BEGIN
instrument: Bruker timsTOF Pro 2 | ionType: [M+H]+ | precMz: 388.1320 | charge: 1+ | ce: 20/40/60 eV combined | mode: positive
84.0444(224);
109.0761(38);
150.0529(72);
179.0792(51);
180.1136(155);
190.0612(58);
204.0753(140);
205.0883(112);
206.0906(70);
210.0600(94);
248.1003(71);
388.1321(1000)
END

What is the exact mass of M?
387.1240
Possible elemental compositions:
C12H15F6N7O (+1.3 ppm), C14H21F4N3O3S (+1.9 ppm), C10H23ClF4N5O2P (+8.6 ppm); 127 CHNOPSFCl formulas within 10 ppm
Empirical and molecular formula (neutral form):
C14H21F4N3O3S
Give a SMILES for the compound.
Cc1nn(CC(F)(F)F)c(C)c1C1COCCN1S(=O)(=O)CCCF
Any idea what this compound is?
3-[3,5-dimethyl-1-(2,2,2-trifluoroethyl)-1H-pyrazol-4-yl]-4-(3-fluoropropanesulfonyl)morpholine
